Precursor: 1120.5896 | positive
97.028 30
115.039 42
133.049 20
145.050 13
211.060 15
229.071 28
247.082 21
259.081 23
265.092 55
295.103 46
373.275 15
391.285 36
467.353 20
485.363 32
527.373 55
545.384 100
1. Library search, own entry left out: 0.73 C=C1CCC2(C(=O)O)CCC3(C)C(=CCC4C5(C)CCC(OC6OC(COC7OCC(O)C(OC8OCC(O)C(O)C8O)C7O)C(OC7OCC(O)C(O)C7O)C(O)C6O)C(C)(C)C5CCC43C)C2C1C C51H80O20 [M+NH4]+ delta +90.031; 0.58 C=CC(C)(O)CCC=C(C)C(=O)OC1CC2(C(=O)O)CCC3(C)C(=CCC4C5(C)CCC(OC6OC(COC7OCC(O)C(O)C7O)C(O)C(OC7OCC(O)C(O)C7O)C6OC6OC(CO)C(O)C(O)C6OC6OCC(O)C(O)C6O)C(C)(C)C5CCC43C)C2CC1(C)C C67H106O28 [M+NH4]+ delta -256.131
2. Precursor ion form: [M+NH4]+
3. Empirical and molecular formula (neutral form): C54H86O23
4. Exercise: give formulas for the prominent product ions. 545.384 C33H53O6+; 527.373 C33H51O5+; 265.092 C10H17O8+
5. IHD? 12
6. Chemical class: Triterpenoids
7. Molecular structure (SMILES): C=C(C)C(C)C1OC23CC4(CO2)C(CCC2C5(C)CCC(OC6OCC(O)C(OC7OC(CO)C(O)C(OC8OCC(O)C(O)C8O)C7O)C6OC6OC(CO)C(O)C6O)C(C)(C)C5CCC24C)C3C(C)(O)C1OC(C)=O
8. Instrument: Orbitrap ID-X
9. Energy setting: NCE 20
